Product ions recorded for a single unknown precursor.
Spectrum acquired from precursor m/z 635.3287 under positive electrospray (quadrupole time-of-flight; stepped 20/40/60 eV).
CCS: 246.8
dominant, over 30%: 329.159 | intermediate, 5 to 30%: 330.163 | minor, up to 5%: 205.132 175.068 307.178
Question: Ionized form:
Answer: [2M+Na]+
Question: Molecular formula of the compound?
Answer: C15H22N4O3
Question: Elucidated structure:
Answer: COc1cc(C(=O)N2CCCCC(NC(=O)C3CC3)C2)n[nH]1
